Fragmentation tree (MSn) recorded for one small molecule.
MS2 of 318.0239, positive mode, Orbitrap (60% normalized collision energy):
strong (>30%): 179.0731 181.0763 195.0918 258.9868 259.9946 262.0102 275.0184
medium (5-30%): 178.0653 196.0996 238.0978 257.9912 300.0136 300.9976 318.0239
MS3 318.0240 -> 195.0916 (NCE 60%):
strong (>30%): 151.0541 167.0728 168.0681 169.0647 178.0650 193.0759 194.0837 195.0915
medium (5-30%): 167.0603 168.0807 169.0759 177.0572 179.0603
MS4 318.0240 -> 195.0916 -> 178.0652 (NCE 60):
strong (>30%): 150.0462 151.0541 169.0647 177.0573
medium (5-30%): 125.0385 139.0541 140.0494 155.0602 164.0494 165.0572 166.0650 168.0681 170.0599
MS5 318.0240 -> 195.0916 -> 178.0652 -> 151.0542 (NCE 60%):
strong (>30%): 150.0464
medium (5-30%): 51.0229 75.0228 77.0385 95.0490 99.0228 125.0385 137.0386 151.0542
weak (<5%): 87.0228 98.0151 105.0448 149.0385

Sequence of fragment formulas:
C14H13BrN3O+ -(CH2BrNO)-> C13H11N2+ -(H3N)-> C13H8N+ -(CHN)-> C12H7+
1. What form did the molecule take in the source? [M+H]+
2. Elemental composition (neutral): C14H12BrN3O
3. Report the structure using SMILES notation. Nc1ncc(Br)cc1-c1ccc2c(c1)CCNC2=O
4. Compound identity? 6-(2-amino-5-bromopyridin-3-yl)-3,4-dihydroisoquinolin-1(2H)-one
